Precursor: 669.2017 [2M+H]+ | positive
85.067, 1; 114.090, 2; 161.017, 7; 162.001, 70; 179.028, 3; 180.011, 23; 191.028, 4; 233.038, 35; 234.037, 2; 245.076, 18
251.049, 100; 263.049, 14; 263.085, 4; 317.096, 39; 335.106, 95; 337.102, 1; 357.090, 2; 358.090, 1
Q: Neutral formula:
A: C16H18N2O4S
Q: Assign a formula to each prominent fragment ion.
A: 263.085 C13H15N2O2S+; 162.001 C8H4NOS+; 161.017 C8H5N2S+
Q: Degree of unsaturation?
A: 9
Q: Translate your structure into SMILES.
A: s1cnc2c(C(=O)N(CCC(=O)O)C3CCOCC3)cccc12
Q: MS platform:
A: Bruker timsTOF Pro 2
Q: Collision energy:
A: 40 eV
Q: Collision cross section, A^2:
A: 241.2
